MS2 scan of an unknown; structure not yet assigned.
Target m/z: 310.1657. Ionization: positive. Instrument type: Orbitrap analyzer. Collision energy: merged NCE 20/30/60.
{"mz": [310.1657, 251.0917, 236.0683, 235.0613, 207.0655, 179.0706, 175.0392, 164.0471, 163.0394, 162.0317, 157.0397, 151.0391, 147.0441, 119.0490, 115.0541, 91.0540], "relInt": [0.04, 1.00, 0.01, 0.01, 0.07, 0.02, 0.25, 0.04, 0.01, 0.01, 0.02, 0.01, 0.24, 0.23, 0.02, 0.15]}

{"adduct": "[M]+", "precursor_ion": "C16H24NO5+", "fragments": "251.0917 C13H15O5+; 207.0655 C11H11O4+; 175.0392 C10H7O3+; 164.0471 C9H8O3+; 147.0441 C9H7O2+; 119.0490 C8H7O+; 91.0540 C7H7+", "diagnostic_ions": "147.0441 = coumaroyl acylium, 91.0540 = benzyl/tropylium", "formula": "C16H24NO5+", "class": "Cinnamic acids and derivatives / Hydroxycinnamic acids and derivatives", "smiles": "COc1cc(C=CC(=O)OCC[N+](C)(C)C)cc(OC)c1O", "name": "sinapine iodide", "main_family": "Brassicaceae"}
